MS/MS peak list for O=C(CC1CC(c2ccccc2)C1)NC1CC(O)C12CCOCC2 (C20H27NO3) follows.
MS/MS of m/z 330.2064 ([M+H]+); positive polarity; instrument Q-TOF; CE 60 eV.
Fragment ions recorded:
m_z:153.070; height:0.042
m_z:129.070; height:0.031
m_z:128.062; height:0.030
m_z:127.055; height:0.032
m_z:117.071; height:0.035
m_z:115.055; height:0.025
m_z:105.071; height:0.061
m_z:97.065; height:0.033
m_z:95.086; height:0.029
m_z:94.065; height:0.028
m_z:93.070; height:0.041
m_z:91.055; height:1.000
m_z:79.055; height:0.037
m_z:77.040; height:0.102
m_z:65.040; height:0.030
CCS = 180.9
